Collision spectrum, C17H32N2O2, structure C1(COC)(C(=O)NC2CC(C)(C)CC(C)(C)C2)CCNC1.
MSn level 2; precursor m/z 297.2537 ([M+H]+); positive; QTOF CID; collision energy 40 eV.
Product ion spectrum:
82.0661:80; 83.0501:166; 83.0864:123; 98.0608:293; 110.0606:1000; 113.0603:93; 130.0869:87; 236.2015:105
Collision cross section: 184.3
